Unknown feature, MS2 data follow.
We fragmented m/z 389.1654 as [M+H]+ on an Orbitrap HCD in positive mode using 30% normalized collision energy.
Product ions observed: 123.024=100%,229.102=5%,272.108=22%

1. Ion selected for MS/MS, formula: C24H22FN2O2+
2. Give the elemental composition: C24H21FN2O2
3. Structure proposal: COc1ccc(C(CNC(=O)c2ccccc2F)c2c[nH]c3ccccc23)cc1
